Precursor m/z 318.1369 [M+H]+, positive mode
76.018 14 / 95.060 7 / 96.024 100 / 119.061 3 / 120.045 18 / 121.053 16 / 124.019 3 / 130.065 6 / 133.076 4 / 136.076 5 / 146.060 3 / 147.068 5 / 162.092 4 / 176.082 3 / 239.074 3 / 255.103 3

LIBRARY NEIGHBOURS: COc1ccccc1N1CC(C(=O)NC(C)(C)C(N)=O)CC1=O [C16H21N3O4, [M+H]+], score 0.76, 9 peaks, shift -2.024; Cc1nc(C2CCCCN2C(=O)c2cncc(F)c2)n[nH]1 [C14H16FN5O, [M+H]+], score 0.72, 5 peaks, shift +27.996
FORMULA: C15H16FN5O2
PRECURSOR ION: C15H17FN5O2+
FRAGMENTS: 146.060 C9H8NO+; 133.076 C8H9N2+; 96.024 C5H3FN+; 95.060 C5H7N2+; 76.018 C5H2N+
RDBE: 10
GROUPS: amide; lactam; pyridine; pyrazole; aryl fluoride
SMILES: Cn1nccc1C1NC(=O)CCC1NC(=O)c1ccc(F)cn1
NAME: 5-fluoro-N-[(2R,3R)-2-(1-methyl-1H-pyrazol-5-yl)-6-oxopiperidin-3-yl]pyridine-2-carboxamide
INSTRUMENT: Bruker timsTOF Pro 2
COLLISION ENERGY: 60 eV
CCS: 174.9
